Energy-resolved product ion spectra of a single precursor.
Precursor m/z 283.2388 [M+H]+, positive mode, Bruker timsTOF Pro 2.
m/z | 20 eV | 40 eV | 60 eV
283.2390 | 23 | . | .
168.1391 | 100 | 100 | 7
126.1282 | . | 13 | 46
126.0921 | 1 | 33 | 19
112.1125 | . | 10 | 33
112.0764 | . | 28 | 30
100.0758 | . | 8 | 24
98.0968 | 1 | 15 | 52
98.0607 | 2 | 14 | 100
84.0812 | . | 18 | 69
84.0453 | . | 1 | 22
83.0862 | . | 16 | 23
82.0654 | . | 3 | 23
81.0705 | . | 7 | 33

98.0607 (C5H8NO+) becomes the base peak at high energy, while 168.1391 (C10H18NO+) holds that role at low energy.
Peak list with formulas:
168.1391 C10H18NO+; 126.1282 C8H16N+; 126.0921 C7H12NO+; 112.1125 C7H14N+; 112.0764 C6H10NO+; 100.0758 C5H10NO+; 98.0968 C6H12N+; 98.0607 C5H8NO+
Elemental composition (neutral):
C16H30N2O2
2D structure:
COC1CCN(C(=O)N2CCCC2CC(C)(C)C)CC1
